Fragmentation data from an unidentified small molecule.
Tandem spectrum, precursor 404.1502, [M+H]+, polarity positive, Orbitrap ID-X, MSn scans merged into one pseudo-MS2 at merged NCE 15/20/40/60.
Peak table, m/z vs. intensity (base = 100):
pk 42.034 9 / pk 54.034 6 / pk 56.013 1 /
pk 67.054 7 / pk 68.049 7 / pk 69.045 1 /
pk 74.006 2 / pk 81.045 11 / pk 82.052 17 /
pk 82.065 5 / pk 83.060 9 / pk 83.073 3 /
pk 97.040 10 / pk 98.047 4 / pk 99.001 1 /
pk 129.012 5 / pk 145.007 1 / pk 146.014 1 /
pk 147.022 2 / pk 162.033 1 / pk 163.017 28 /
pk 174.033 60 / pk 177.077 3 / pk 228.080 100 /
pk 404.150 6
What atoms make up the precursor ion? C17H22N7O3S+. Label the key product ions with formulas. 228.080 C9H14N3O2S+, 174.033 C5H8N3O2S+, 97.040 C4H5N2O+, 83.060 C4H7N2+, 82.052 C4H6N2+, 81.045 C4H5N2+, 67.054 C5H7+, 42.034 C2H4N+. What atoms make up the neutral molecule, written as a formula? C17H21N7O3S. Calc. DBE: 11. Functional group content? sulfonamide, piperidine, imidazole, pyrazole, pyrimidine. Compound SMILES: Cn1cc(-c2cnc(OC3CCN(S(=O)(=O)c4nccn4C)CC3)nc2)cn1.
